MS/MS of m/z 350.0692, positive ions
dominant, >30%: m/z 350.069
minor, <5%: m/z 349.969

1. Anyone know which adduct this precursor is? [M+H]+
2. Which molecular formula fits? C19H12ClN3O2
3. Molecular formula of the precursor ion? C19H13ClN3O2+
4. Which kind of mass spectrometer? Orbitrap ID-X
5. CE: 20% (normalized)
